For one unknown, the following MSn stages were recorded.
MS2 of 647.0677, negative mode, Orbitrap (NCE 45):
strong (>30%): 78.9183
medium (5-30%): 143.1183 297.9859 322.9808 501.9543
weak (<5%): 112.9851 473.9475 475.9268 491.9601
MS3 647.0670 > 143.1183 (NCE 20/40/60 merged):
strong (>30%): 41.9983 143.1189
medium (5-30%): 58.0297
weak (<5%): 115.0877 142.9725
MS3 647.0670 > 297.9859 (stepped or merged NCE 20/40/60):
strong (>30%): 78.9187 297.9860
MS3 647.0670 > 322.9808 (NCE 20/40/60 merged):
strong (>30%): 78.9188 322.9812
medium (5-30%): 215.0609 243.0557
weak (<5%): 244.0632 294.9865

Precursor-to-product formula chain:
C31H29Br2N4O2- -(C24H14Br2N2O)-> C7H15N2O-
C31H29Br2N4O2- -(C16H20BrN3O)-> C15H9BrNO-
C31H29Br2N4O2- -(C15H21BrN2O)-> C16H8BrN2O-
adduct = [M-H]-
formula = C31H30Br2N4O2
smiles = CCN(CC)CCC(=O)N1N=C(c2c(-c3ccccc3)c3cc(Br)ccc3[nH]c2=O)CC1c1ccc(Br)cc1
